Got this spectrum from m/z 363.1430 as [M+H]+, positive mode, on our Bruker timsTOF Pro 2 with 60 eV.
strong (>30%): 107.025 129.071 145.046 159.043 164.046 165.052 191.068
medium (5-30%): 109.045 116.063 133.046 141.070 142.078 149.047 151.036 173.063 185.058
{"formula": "C18H17F3N4O", "smiles": "Cc1noc2ncnc(N3CCCC3(C)c3ccc(C(F)(F)F)cc3)c12", "name": "2-methyl-1-{3-methyl-[1,2]oxazolo[5,4-d]pyrimidin-4-yl}-2-[4-(trifluoromethyl)phenyl]pyrrolidine"}
